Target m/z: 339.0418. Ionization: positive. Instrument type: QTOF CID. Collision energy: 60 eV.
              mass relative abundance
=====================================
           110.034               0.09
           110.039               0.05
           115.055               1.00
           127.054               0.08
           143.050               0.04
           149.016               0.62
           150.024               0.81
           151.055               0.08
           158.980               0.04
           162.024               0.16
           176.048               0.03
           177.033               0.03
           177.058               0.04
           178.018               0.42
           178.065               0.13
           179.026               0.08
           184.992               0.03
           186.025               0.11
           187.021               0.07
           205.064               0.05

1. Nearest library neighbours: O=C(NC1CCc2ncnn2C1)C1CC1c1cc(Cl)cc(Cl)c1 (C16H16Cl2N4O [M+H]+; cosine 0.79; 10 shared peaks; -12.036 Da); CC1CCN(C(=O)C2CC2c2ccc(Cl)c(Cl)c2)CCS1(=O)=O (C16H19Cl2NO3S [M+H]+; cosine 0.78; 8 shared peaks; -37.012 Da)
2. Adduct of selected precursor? [M+H]+
3. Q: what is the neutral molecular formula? C14H12Cl2N4O2
4. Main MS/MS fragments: 150.024 C9H7Cl+, 149.016 C9H6Cl+, 115.055 C9H7+
5. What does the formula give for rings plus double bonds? 10
6. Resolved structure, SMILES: NC(=O)c1cc(NC(=O)C2CC2c2cc(Cl)cc(Cl)c2)[nH]n1
